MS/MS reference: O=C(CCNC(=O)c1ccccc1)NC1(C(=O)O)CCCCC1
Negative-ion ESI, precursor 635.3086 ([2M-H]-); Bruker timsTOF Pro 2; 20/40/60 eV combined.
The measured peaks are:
{"Mz": [120.0455, 142.0877, 196.0982, 273.1609, 317.1516], "I": [5, 13, 11, 3, 100], "ann": ["C7H6NO-", "C7H12NO2-", "C10H14NO3-", "C16H21N2O2-", "C17H21N2O4-"]}
CCS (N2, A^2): 244.8
